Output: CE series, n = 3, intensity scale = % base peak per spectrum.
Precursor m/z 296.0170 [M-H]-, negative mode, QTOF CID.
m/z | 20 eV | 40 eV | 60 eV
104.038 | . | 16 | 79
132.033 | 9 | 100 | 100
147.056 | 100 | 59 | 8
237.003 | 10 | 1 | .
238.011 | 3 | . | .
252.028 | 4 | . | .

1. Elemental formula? C11H11N3O3S2
2. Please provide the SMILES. COc1cccc(Nc2nnc(SCC(=O)O)s2)c1
